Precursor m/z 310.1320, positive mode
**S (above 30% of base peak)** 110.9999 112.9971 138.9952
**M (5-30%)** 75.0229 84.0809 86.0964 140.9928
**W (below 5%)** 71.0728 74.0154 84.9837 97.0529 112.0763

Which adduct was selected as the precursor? [M+NH4]+
Calc. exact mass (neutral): 292.0979
Candidate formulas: C15H17ClN2O2 (+1.1 ppm), C12H17FO7 (+8.0 ppm), C8H11F3N8O (-9.0 ppm); 42 CHNOPSFCl formulas within 10 ppm
Anyone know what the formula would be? C15H17ClN2O2
Fragment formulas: 138.9952 C7H4ClO+, 112.0763 C6H10NO+, 110.9999 C6H4Cl+, 86.0964 C5H12N+, 84.0809 C5H10N+, 75.0229 C6H3+, 74.0154 C6H2+
Give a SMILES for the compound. CCOc1cc(Cl)ccc1NC(=O)C1(C#N)CCCC1
Compound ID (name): N-(4-chloro-2-ethoxyphenyl)-1-cyanocyclopentane-1-carboxamide
Instrument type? Bruker timsTOF Pro 2
Collision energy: 60 eV
CCS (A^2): 176.6
